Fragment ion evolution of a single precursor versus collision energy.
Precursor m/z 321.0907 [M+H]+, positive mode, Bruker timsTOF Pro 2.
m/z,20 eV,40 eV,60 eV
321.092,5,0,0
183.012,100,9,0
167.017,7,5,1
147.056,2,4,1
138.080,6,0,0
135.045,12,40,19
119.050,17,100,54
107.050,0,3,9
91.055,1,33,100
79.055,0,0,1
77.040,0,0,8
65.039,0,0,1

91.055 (C7H7+) becomes the base peak at high energy, while 183.012 (C8H7O3S+) holds that role at low energy.
1. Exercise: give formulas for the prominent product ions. 183.012 C8H7O3S+; 119.050 C8H7O+; 91.055 C7H7+
2. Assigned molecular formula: C15H16N2O4S
3. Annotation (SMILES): C1(c2onc(C)c2NS(=O)(=O)c2ccc3c(c2)CCO3)CC1
